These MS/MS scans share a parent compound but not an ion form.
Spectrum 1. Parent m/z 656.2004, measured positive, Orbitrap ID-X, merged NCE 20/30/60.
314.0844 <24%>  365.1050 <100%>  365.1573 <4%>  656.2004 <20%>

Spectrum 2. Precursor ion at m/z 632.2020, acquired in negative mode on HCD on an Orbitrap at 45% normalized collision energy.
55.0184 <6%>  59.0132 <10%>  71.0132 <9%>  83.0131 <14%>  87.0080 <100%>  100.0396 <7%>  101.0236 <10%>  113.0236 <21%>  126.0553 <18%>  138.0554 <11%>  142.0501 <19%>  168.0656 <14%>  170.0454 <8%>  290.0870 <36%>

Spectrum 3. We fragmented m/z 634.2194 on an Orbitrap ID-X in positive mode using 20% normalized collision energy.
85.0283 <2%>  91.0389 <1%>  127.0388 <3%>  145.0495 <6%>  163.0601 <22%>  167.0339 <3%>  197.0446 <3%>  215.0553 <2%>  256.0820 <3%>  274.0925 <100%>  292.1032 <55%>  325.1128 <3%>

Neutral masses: 633.2112 from 656.2004 as [M+Na]+; 633.2093 from 632.2020 as [M-H]-; 633.2121 from 634.2194 as [M+H]+.
formula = C23H39NO19
fragments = from the [M+Na]+ precursor, 365.1050 C12H22NaO11+, 314.0844 C11H17NNaO8+
smiles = CC(=O)NC1C(O)CC(OC2C(O)C(CO)OC(OC(C(O)CO)C(O)C(O)C=O)C2O)(C(=O)O)OC1C(O)C(O)CO
name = 3'-Sialyllactose
